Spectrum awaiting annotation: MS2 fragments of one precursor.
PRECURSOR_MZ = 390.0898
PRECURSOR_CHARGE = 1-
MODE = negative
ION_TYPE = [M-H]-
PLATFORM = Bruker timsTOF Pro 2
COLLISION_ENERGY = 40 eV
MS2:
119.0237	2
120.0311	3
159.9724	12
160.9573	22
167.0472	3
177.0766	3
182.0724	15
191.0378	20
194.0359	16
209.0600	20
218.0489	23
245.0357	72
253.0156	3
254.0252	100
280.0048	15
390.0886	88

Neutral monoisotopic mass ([M-H]-): 390.0898 + 1.0073 = 391.0971 Da
We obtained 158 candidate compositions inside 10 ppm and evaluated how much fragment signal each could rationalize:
C14H28ClFNO2PS2 -0.2 ppm, 98%
C18H19Cl2N5O +1.1 ppm, 100%
C13H18FN5O6S +2.3 ppm, 95%
m/z 119.0237: C6H3N2O- (C18H19Cl2N5O); unassigned (C14H28ClFNO2PS2).
The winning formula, C18H19Cl2N5O, shows a +1.1 ppm deviation and RDBE 11.
Candidate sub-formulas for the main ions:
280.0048 C12H8Cl2N3O-, loss of C6H10N2
254.0252 C11H10Cl2N3-, loss of C7H8N2O
218.0489 C11H9ClN3-, loss of C7H9ClN2O
191.0378 C10H8ClN2-, loss of C8H10ClN3O
182.0724 C11H8N3-, loss of C7H10Cl2N2O
Here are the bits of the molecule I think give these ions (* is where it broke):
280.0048 *C(=O)Nc1c(C)c(C)nn1-c1ccc(Cl)c(Cl)c1
254.0252 *Nc1c(C)c(C)nn1-c1ccc(Cl)c(Cl)c1
The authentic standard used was N-[1-(3,4-dichlorophenyl)-3,4-dimethyl-1H-pyrazol-5-yl]-2-(1-methyl-1H-pyrazol-4-yl)propanamide, C18H19Cl2N5O, SMILES Cc1nn(-c2ccc(Cl)c(Cl)c2)c(NC(=O)C(C)c2cnn(C)c2)c1C.
